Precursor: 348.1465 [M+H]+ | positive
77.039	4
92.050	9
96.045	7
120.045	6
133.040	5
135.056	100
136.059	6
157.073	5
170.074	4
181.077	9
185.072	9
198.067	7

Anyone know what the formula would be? C19H17N5O2. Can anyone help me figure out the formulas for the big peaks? 181.077 C12H9N2+, 135.056 C7H7N2O+, 92.050 C6H6N+. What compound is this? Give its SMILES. O=C(Nc1ccncc1)c1cccc(NC(=O)c2n[nH]c3c2CCC3)c1. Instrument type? Bruker timsTOF Pro 2. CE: 60 eV. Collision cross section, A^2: 195.0.
